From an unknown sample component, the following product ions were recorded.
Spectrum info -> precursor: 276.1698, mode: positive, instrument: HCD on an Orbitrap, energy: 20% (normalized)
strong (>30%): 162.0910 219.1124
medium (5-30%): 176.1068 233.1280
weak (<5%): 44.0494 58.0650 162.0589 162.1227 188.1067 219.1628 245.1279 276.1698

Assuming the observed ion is [M+H]+, M is 276.1698 - 1.0073 = 275.1625 Da.
4 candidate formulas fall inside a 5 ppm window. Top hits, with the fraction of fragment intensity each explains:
C10H22ClN7 0.0 ppm, 9%
C10H21F4N3O +1.6 ppm, 1%
C8H18FN9O +2.5 ppm, 54%
C15H21N3O2 -3.1 ppm, 99%
Since C15H21N3O2 explains more fragment intensity than any rival, it was chosen (-3.1 ppm, RDBE 7).
Product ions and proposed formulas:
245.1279 C14H17N2O2+, loss of methylamine (CH5N)
233.1280 C13H17N2O2+, loss of C2H5N
219.1124 C12H15N2O2+, loss of C3H7N
188.1067 C12H14NO+, loss of C3H8N2O
176.1068 C11H14NO+, loss of C4H8N2O
162.0910 C10H12NO+, loss of C5H10N2O
The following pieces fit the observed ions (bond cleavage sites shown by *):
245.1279 *C(=O)Oc1ccc2c(c1)C1(C)CCN(C)C1N2C
233.1280 *CC1(C)c2cc(OC(=O)NC)ccc2N(C)C1*
219.1124 *C1N(C)c2ccc(OC(=O)NC)cc2C1(*)C
Which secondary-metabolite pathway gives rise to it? Alkaloids > Tryptophan alkaloids > Pyrroloindole alkaloids
What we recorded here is physostigmine, with formula C15H21N3O2 and SMILES CNC(=O)Oc1ccc2c(c1)C1(C)CCN(C)C1N2C.
